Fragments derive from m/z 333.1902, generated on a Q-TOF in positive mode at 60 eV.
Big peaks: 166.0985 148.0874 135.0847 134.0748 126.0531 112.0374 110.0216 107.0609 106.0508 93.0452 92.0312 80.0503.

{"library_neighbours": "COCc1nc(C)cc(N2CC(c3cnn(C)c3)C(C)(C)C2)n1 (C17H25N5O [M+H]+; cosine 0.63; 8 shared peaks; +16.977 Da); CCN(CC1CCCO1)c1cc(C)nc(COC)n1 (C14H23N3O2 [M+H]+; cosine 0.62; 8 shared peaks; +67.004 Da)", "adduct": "[M+H]+", "candidate_formulas": "C15H23F3N4O (+1.6 ppm), C13H28F3N2O2P (-3.4 ppm), C8H20F4N10 (+6.2 ppm), C12H27F3N4OS (-8.6 ppm); 29 CHNOPSFCl formulas within 10 ppm", "formula": "C15H23F3N4O", "rdbe": "5", "smiles": "COCc1nc(C)cc(N2CCN(CC(F)(F)F)CC(C)C2)n1"}
